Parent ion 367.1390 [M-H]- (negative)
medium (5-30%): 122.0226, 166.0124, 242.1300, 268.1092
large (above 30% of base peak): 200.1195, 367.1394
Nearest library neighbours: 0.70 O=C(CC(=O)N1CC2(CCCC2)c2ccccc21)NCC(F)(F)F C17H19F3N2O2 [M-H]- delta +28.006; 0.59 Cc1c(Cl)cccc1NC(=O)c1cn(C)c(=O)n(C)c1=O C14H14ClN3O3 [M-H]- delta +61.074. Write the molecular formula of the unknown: C17H19F3N4O2. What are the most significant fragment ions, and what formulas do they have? 268.1092 C15H14N3O2-; 242.1300 C14H16N3O-; 200.1195 C12H14N3-; 166.0124 C5H3F3NO2-; 122.0226 C4H3F3N-. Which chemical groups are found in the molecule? amide, benzene ring, piperidine, imidazole, trifluoromethyl. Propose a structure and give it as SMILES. O=C(CC(=O)N1CCC(c2nc3ccccc3[nH]2)CC1)NCC(F)(F)F. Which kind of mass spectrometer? Bruker timsTOF Pro 2. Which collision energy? 20 eV. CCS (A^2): 185.4.
